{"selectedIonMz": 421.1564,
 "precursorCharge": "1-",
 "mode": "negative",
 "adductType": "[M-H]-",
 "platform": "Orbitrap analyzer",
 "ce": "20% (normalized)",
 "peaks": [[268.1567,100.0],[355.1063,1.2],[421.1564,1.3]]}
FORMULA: C22H23ClN6O
RDBE: 14
SMILES: O=C(Nc1ccc(Cl)cc1)N1CCN(c2nc(C)cc(Nc3ccccc3)n2)CC1
NAME: N-(4-CHLOROPHENYL)-4-[4-METHYL-6-(PHENYLAMINO)PYRIMIDIN-2-YL]PIPERAZINE-1-CARBOXAMIDE
